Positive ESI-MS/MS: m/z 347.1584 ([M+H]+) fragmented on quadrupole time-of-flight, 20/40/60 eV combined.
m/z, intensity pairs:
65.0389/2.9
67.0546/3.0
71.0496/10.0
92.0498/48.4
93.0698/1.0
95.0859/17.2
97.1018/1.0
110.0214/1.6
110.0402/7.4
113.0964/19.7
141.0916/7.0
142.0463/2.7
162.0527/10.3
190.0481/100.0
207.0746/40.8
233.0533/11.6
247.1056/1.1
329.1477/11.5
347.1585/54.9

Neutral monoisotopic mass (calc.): 346.1504
Ion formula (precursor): C16H22F3N2O3+
For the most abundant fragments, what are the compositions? 329.1477 C16H20F3N2O2+, 233.0533 C9H8F3N2O2+, 207.0746 C8H10F3N2O+, 190.0481 C8H7F3NO+, 162.0527 C7H7F3N+, 113.0964 C7H13O+, 95.0859 C7H11+, 92.0498 C6H6N+
Note: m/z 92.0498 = C6H6N+
Losses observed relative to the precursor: H2O (water) to 329.1477
Composition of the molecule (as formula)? C16H21F3N2O3
Ring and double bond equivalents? 6
Key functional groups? amide, pyridine, trifluoromethyl
Give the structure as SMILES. CCC1OCCCC1C(=O)NCc1cccnc1OCC(F)(F)F
